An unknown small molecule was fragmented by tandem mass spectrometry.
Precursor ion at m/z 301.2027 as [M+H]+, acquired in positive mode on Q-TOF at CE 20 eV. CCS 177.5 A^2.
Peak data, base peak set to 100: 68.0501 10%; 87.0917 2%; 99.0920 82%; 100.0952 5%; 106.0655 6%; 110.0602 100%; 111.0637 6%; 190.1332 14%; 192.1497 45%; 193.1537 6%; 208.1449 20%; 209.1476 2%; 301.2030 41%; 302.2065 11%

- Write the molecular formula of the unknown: C17H24N4O
- Groups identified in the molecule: tertiary amine; pyridine; piperazine
- Proposed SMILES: Cc1noc(C)c1CN1CCN(CCc2ccncc2)CC1
